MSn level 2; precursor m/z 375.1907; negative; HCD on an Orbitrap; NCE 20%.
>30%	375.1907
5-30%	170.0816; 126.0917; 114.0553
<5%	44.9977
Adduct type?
[M-H]-
Monoisotopic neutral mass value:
376.1998
Which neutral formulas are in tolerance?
C16H29F5N2S (+2.2 ppm), C16H24N8O3 (+2.2 ppm), C16H32N4O2S2 (+3.5 ppm), C20H28N2O5 (-4.9 ppm); 29 CHNOPSFCl formulas within 5 ppm
Molecular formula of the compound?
C20H28N2O5
Formula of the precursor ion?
C20H27N2O5-
Based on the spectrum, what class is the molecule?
Amino acids, peptides, and analogues
Inferred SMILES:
CCOC(=O)C(CCc1ccccc1)NC(C)C(=O)N1CCCC1C(=O)O
Name:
enalapril
